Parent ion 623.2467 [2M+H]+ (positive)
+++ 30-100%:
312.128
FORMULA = C15H21NO4S
PRECURSOR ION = C30H43N2O8S2+
FRAGMENTS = 312.128 C15H22NO4S+
SMILES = CCOc1cccc(C(=O)N2CCCC(S(C)(=O)=O)C2)c1
INSTRUMENT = Bruker timsTOF Pro 2
COLLISION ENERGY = 20 eV
CCS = 235.7
